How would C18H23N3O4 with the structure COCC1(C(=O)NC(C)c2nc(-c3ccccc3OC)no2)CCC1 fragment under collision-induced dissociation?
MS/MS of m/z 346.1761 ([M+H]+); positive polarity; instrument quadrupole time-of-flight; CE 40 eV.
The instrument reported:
67.0554; 119 = C5H7+ / 99.0813; 999 = C6H11O+ / 107.0500; 25 = C7H7O+ / 127.0762; 120 = C7H11O2+ / 134.0607; 58 = C8H8NO+ / 170.1182; 45 = C9H16NO2+
